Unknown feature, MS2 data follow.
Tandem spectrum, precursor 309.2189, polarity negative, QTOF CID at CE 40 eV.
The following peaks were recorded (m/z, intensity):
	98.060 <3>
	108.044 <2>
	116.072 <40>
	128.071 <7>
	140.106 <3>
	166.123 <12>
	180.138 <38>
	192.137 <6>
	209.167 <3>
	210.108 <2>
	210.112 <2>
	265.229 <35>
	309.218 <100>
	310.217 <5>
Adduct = [M-H]-
Precursor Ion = C17H29N2O3-
Formula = C17H30N2O3
Groups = carboxylic acid, amide, tertiary amine, piperidine
Name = 5-[3-(cyclohexylcarbamoyl)piperidin-1-yl]pentanoic acid
Smiles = O=C(O)CCCCN1CCCC(C(=O)NC2CCCCC2)C1
